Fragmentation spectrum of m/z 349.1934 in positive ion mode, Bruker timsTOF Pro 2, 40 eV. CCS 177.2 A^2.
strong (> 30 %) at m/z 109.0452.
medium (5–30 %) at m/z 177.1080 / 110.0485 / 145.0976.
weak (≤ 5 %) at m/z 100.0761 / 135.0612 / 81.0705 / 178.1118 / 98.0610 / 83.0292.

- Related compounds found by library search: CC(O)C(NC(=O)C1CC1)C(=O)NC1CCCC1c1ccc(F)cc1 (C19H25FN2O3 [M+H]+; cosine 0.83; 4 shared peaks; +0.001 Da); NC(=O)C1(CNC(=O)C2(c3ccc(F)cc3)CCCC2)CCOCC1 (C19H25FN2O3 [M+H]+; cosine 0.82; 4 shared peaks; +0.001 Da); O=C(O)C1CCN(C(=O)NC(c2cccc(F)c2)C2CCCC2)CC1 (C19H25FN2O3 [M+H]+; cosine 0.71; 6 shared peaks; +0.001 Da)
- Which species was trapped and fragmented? [M+H]+
- State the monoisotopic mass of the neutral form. 348.1849
- Formulas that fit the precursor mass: C19H25FN2O3 (+3.5 ppm), C16H30Cl2N4 (+3.9 ppm), C22H24N2O2 (+6.7 ppm), C14H25F5N2O2 (+7.2 ppm); 40 CHNOPSFCl formulas within 10 ppm
- Elemental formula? C19H25FN2O3
- Structure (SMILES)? NC(=O)C1(O)CCN(C(=O)C2(c3ccc(F)cc3)CCCCC2)CC1
